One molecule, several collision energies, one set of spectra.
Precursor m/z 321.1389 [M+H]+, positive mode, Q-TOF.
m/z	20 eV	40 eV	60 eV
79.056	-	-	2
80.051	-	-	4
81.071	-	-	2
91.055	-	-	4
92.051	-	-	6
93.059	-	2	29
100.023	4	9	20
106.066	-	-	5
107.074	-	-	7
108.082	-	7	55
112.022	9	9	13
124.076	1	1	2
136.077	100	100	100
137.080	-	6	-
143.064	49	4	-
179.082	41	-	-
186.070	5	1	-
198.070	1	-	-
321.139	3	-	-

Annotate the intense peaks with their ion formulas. 179.082 C9H11N2O2+; 143.064 C6H11N2S+; 136.077 C8H10NO+; 112.022 C5H6NS+; 108.082 C7H10N+; 100.023 C4H6NS+; 93.059 C6H7N+
Which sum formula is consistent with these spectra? C15H20N4O2S
Any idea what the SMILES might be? c1nc(C)sc1CN(C)C(=O)NCc1c(C)cc(C)[nH]c1=O
